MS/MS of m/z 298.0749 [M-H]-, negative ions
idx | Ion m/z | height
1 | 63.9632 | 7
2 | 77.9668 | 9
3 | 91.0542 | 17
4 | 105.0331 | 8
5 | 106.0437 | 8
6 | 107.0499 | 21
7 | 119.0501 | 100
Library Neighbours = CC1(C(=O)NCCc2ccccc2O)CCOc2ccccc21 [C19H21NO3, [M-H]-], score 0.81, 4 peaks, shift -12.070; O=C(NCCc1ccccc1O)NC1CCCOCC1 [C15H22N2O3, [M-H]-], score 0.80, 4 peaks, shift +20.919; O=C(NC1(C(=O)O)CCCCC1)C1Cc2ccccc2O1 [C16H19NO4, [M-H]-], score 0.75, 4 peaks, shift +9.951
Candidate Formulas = C15H14N3O2P (-0.6 ppm), C13H17NO5S (-1.9 ppm), C10H19Cl2N3O3 (+6.1 ppm); 36 CHNOPSFCl formulas within 10 ppm
Formula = C13H17NO5S
Rdbe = 6
Smiles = COc1ccc(C)cc1S(=O)(=O)N1CCCC1C(=O)O
Instrument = Bruker timsTOF Pro 2
Collision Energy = 60 eV
Ccs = 165.5
